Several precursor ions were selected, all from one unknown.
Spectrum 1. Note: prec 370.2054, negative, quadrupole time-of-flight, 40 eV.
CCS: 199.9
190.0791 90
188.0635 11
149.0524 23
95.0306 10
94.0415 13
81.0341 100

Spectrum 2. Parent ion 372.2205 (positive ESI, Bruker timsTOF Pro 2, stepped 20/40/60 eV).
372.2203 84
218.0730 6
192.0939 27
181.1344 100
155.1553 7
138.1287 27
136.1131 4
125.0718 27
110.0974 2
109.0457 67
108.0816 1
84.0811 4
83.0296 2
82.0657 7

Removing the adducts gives 371.2127 from 370.2054 as [M-H]-; 371.2132 from 372.2205 as [M+H]+.
{"formula": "C20H26FN5O", "fragments": "from the [M-H]- precursor, 190.0791 C10H9FN3-; 188.0635 C10H7FN3-; 95.0306 C6H4F-; 94.0415 C4H4N3-; 81.0341 C5H5O-", "smiles": "C(C(=C)C)N1CCC(NC(=O)Nc2ccnn2Cc2ccc(F)cc2)CC1"}
